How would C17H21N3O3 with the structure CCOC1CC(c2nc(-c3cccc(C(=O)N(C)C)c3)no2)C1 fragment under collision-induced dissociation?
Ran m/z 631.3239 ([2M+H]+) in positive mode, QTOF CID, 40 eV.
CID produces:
99.0443	6
190.0981	21
316.1663	100
Collision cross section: 252.8
